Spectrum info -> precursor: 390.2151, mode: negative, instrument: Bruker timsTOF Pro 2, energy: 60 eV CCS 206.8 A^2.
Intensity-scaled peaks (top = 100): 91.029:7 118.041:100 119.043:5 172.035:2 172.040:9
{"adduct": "[M+HCOO]-", "formula": "C18H27N5O2", "smiles": "COCC1(CNC(=O)NC(c2nnc3ccccn23)C(C)C)CCC1"}
